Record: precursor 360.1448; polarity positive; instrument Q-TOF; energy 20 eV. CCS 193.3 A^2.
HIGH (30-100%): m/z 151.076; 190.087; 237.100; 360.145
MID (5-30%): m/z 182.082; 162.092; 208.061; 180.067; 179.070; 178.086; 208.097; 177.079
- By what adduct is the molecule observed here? [M+H]+
- Which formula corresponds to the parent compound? C19H21NO6
- List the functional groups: carboxylic acid; amide; methoxy; benzene ring
- Putative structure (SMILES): COc1ccc(OC(C)C(=O)Nc2ccc(OCC(=O)O)cc2C)cc1
- Name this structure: 2-{4-[2-(4-methoxyphenoxy)propanamido]-3-methylphenoxy}acetic acid
